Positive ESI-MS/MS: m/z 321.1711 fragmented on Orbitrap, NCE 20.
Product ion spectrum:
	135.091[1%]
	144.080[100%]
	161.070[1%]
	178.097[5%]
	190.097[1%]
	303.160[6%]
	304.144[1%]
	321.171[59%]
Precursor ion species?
[M+H]+
Formula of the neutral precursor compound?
C19H20N4O
Which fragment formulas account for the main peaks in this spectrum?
303.160 C19H19N4+, 178.097 C9H12N3O+, 144.080 C10H10N+
Which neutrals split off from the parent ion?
H2O (water) to 303.160
What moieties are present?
amide; benzene ring; indole; pyrimidine
Molecular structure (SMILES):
O=C(NCCc1c[nH]c2ccccc12)c1ncnc2c1CCCC2
